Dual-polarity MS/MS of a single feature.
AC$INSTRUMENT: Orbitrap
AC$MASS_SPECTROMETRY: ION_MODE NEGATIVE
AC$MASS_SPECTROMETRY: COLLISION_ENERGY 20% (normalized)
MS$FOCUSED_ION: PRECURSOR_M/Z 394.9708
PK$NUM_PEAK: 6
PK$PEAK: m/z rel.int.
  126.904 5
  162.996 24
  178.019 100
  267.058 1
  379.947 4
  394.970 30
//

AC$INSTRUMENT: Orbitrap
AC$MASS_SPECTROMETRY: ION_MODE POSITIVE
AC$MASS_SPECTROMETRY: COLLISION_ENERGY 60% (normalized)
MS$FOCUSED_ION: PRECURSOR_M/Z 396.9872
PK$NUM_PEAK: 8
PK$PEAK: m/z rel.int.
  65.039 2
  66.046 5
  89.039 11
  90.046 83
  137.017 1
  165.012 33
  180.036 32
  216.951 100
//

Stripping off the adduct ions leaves 395.9781 from 394.9708 as [M-H]-, 395.9799 from 396.9872 as [M+H]+.
Best-fit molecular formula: C15H13IN2OS
Peak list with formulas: from the [M-H]- precursor, 379.947 C14H9IN2OS-; 178.019 C8H6N2OS-; 162.996 C7H3N2OS-; 126.904 I-
Structure, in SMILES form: COc1ccc2nc(SCc3cccc(I)c3)[nH]c2c1
Identify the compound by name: 2-{[(3-IODOPHENYL)METHYL]SULFANYL}-5-METHOXY-1H-1,3-BENZODIAZOLE
